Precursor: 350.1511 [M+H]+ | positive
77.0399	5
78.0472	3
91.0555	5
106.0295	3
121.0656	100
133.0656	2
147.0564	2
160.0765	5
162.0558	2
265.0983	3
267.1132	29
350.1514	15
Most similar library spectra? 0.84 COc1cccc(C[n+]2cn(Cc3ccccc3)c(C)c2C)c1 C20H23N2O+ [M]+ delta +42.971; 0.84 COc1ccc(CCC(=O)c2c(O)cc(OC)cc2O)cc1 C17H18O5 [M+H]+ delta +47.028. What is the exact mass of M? 349.1426. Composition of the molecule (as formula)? C20H19N3O3. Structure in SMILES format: COc1ccc(CN(C(=O)c2cc(-c3cccnc3)on2)C2CC2)cc1. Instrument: Bruker timsTOF Pro 2. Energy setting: 20/40/60 eV combined. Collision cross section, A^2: 197.4.
